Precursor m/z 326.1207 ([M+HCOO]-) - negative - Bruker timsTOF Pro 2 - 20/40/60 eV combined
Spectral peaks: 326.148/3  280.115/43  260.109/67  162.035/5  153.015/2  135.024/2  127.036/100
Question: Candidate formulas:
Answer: C15H17F2NO2 (-0.8 ppm), C8H14F3N7O (+4.6 ppm), C21H15N (+7.3 ppm), C13H19N3O2S (+9.6 ppm); 20 CHNOPSFCl formulas within 10 ppm
Question: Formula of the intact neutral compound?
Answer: C15H17F2NO2
Question: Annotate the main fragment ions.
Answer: 280.115 C15H16F2NO2-; 260.109 C15H15FNO2-; 127.036 C7H5F2-
Question: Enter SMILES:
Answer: Fc1c(F)cccc1CC(=O)NC1CC12CCOCC2
